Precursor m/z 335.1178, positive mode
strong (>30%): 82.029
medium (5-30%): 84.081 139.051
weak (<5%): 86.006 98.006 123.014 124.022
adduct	[M+H]+
formula	C15H18N4O3S
precursor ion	C15H19N4O3S+
fragments	139.051 C6H7N2O2+, 86.006 C3H4NS+, 84.081 C5H10N+, 82.029 C4H4NO+
diagnostic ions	84.081 = tetrahydropyridinium (piperidine type)
rdbe	9
smiles	Cn1c(=O)ccn(CC(=O)N2CCCCC2c2nccs2)c1=O
instrument	Bruker timsTOF Pro 2
collision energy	60 eV
ccs	171.1
